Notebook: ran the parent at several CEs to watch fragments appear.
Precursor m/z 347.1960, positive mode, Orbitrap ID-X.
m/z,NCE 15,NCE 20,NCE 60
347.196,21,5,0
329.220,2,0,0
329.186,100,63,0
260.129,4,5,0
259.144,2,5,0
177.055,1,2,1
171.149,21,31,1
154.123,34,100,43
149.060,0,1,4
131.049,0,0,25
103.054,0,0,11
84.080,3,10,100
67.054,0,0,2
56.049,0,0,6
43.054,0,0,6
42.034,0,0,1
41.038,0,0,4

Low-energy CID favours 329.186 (C19H25N2O3+), whereas high-energy CID favours 84.080 (C5H10N+).
{"adduct": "[M+H]+", "fragments": "329.186 C19H25N2O3+; 171.149 C9H19N2O+; 154.123 C9H16NO+; 131.049 C9H7O+; 103.054 C8H7+; 84.080 C5H10N+", "formula": "C19H26N2O4", "smiles": "CC(C)C(=O)NC1CCCN(C(=O)CCc2ccccc2C(=O)O)C1"}
